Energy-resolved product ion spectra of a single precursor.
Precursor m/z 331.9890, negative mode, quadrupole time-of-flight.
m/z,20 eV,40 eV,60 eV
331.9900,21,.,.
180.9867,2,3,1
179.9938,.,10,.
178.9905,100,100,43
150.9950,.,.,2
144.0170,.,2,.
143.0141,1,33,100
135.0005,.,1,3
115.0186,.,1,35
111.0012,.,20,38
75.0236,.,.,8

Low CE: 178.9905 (C9H4ClO2-) most intense. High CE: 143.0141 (C9H3O2-) most intense.
1. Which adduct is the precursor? [M-H]-
2. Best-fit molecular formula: C16H9Cl2NO3
3. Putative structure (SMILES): O=C(Nc1ccccc1Cl)c1cc(=O)c2cc(Cl)ccc2o1
